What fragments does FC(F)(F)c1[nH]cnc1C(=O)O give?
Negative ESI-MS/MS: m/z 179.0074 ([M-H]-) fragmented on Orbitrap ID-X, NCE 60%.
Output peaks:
MZ=50.003|INT=0.02
MZ=65.014|INT=0.20
MZ=88.000|INT=1.00
MZ=95.005|INT=0.19
MZ=113.015|INT=0.04
MZ=135.017|INT=0.10
